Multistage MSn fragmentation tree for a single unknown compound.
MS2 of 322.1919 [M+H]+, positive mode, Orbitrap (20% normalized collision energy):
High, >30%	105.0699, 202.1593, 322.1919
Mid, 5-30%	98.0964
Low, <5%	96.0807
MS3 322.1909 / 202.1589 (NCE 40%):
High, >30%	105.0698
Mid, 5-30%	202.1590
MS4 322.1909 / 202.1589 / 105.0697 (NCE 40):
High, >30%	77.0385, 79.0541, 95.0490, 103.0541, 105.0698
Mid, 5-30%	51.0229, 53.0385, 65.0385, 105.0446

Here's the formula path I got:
C20H24N3O+, minus C6H4N2O gives C14H20N+, minus C6H11N gives C8H9+
{"formula": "C20H23N3O", "smiles": "c1ccc(CN2CCCC(COc3cc(C#N)ccn3)C2)c(C)c1"}
